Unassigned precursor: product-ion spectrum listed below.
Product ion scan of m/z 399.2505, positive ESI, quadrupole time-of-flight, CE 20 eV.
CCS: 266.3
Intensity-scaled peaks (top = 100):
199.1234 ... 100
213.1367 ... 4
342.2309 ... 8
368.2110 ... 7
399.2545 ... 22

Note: [M+H]+ assumed; M = 399.2505 - 1.0073 = 398.2432 Da.
With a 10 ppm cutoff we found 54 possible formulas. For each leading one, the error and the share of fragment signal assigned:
C12H32FN10O2P +0.2 ppm, 100%
C21H30N6O2 +0.5 ppm, 100%
C13H34N8O4S +2.1 ppm, 97%
C16H31ClN10 +2.6 ppm, 16%
C19H29F3N6 +6.6 ppm, 97%
While C21H30N6O2 and C12H32FN10O2P explain an equal share of the peaks, the assignment goes to C21H30N6O2 (+0.5 ppm, RDBE 10).
Can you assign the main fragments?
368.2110 C20H26N5O2+, loss of methylamine (CH5N)
342.2309 C19H28N5O+, loss of C2H3NO
199.1234 C13H15N2+, loss of C8H16N4O2
Cleavage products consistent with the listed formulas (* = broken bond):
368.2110 *C(=O)NC1CCN(CC(=O)NCc2c(C)nn(Cc3ccccc3)c2C)C1
342.2309 *NC1CCN(CC(=O)NCc2c(C)nn(Cc3ccccc3)c2C)C1
199.1234 *Cc1c(C)nn(Cc2ccccc2)c1C
Annotation: CNC(=O)NC1CCN(CC(=O)NCc2c(C)nn(Cc3ccccc3)c2C)C1, C21H30N6O2
Stereo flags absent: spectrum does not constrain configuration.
